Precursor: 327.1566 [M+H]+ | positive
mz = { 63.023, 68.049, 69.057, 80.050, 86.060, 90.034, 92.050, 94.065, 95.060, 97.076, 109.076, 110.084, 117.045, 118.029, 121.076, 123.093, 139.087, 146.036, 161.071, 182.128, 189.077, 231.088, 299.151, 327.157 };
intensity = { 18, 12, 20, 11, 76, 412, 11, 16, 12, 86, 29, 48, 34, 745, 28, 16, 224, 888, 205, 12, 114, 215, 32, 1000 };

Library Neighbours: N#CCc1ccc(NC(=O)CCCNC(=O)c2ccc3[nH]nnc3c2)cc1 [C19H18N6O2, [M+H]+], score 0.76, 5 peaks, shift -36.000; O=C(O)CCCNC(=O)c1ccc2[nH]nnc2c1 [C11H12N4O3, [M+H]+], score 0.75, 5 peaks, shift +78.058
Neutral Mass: 326.1491
Formula: C16H18N6O2
Smiles: Cc1n[nH]c(C)c1C1COCCN1C(=O)c1ccc2[nH]nnc2c1
Name: 5-[3-(3,5-dimethyl-1H-pyrazol-4-yl)morpholine-4-carbonyl]-1H-1,2,3-benzotriazole
Instrument: Bruker timsTOF Pro 2
Collision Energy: 20/40/60 eV combined
Ccs: 184.6
